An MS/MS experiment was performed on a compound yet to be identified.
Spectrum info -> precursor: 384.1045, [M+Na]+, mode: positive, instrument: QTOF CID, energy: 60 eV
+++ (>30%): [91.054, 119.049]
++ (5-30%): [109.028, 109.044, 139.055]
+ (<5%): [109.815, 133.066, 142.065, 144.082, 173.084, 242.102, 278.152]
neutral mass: 361.1148
precursor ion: C19H20FNNaO3S+
fragments: 173.084 C11H11NO+; 119.049 C8H7O+; 109.044 C7H6F+; 91.054 C7H7+
diagnostic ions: 109.044 = fluorobenzyl, 91.054 = benzyl/tropylium
formula: C19H20FNO3S
rdbe: 10
groups: amide; sulfone; benzene ring; aryl fluoride
smiles: Cc1ccc(C(=O)N(Cc2ccccc2F)C2CCS(=O)(=O)C2)cc1
